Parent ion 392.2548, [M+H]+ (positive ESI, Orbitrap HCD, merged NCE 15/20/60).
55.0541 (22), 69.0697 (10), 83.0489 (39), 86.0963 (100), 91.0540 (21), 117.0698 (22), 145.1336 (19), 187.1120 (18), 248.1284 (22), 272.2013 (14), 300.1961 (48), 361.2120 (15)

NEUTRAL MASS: 391.2471
CANDIDATE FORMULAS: C21H33N3O4 (+1.1 ppm), C18H34FN3O5 (-1.9 ppm), C22H29N7 (-2.4 ppm); 16 CHNOPSFCl formulas within 5 ppm
FORMULA: C21H33N3O4
PRECURSOR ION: C21H34N3O4+
FRAGMENTS: 300.1961 C19H26NO2+; 248.1284 C14H18NO3+; 187.1120 C13H15O+; 145.1336 C7H17N2O+; 117.0698 C9H9+; 91.0540 C7H7+; 86.0963 C5H12N+; 55.0541 C4H7+
CLASS: Peptidomimetics / Hybrid peptides
SMILES: c1cccc(CCCC(C(=O)NC(C(=O)NC)C(C)(C)C)C(C)N(O)C=O)c1
